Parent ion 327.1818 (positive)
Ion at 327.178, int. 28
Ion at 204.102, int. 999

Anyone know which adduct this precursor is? [M+H-H2O]+
What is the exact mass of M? 344.1848
Formulas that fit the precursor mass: C17H32Cl2F2 (+0.5 ppm), C18H24N4O3 (+0.7 ppm), C16H26F2N4S (+1.3 ppm); 22 CHNOPSFCl formulas within 5 ppm
Which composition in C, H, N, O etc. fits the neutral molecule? C18H24N4O3
Which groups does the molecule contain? amide; alcohol; aniline nitrogen; benzene ring; morpholine; pyrazole
SMILES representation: Cc1cc(C(=O)NCC(O)c2ccnn2C)ccc1N1CCOCC1
Which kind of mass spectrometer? Orbitrap ID-X
Collision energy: NCE 30%
